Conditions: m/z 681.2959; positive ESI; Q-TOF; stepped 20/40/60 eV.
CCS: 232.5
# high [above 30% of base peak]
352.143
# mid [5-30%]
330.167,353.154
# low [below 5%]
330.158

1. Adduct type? [2M+Na]+
2. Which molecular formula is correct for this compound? C13H23N5O3S
3. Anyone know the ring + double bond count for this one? 5
